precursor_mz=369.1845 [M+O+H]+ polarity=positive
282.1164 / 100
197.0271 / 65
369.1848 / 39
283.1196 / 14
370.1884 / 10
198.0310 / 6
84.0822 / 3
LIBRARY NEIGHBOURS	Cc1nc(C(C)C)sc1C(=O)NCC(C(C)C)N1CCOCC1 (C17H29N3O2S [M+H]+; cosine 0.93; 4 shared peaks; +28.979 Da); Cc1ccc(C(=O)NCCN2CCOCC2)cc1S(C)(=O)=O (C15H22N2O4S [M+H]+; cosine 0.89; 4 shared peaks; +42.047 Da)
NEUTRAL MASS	352.1821
FORMULA	C18H28N2O3S
FRAGMENTS	282.1164 C14H20NO3S+; 197.0271 C9H9O3S+
SMILES	CCN(CCCN1CCCC1)C(=O)c1ccc(C)c(S(C)(=O)=O)c1
INSTRUMENT	Bruker timsTOF Pro 2
COLLISION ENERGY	20/40 eV combined
CCS	191.9
